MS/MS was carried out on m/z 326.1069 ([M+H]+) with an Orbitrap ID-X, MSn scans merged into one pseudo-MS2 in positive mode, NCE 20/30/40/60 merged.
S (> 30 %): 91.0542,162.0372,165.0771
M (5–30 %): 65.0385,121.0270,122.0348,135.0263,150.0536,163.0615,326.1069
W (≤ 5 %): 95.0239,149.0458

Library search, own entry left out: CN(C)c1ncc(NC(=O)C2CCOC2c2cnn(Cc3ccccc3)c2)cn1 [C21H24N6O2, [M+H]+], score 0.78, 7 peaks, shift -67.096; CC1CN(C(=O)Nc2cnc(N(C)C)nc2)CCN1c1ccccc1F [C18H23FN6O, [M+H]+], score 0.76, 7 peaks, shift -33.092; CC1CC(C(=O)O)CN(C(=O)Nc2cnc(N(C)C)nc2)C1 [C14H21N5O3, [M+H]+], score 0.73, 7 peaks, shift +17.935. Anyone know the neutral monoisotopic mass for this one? 325.0997. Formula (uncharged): C16H15N5OS. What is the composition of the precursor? C16H16N5OS+. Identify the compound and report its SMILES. CN(C)c1ncc(NC(=O)c2nc(-c3ccccc3)cs2)cn1.
